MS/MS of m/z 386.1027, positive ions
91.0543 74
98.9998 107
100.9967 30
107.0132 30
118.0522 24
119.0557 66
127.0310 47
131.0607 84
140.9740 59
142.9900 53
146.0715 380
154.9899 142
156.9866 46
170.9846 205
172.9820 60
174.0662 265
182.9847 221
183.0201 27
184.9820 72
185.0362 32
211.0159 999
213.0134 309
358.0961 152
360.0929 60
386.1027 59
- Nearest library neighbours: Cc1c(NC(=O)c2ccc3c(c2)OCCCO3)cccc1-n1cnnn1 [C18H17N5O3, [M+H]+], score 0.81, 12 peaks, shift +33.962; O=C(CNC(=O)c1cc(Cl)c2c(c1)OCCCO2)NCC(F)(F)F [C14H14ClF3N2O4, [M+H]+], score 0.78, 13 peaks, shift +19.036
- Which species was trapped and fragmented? [M+H]+
- neutral_monoisotopic_mass: 385.0942
- Which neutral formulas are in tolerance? C15H19N3O7S (+2.7 ppm), C18H16ClN5O3 (+3.3 ppm), C24H16FNOS (+4.6 ppm), C10H19F4N3O6S (+6.1 ppm), C13H16ClF4N5O2 (+6.6 ppm); 149 CHNOPSFCl formulas within 10 ppm
- What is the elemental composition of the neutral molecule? C18H16ClN5O3
- Interpreted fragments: 211.0159 C10H8ClO3+; 182.9847 C8H4ClO3+; 170.9846 C7H4ClO3+
- SMILES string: Cc1c(NC(=O)c2cc(Cl)c3c(c2)OCCCO3)cccc1-n1cnnn1
- Instrument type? Bruker timsTOF Pro 2
- Which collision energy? stepped 20/40/60 eV
- Collision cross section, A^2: 205.1
